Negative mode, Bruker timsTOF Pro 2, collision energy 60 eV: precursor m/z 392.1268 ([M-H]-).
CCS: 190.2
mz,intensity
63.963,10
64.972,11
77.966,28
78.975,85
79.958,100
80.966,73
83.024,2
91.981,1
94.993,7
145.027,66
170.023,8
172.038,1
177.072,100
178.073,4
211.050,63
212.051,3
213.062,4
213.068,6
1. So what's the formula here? C16H22F3N3O3S
2. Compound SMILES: CC1CCN(S(=O)(=O)NCCNC(=O)c2ccc(C(F)(F)F)cc2)CC1
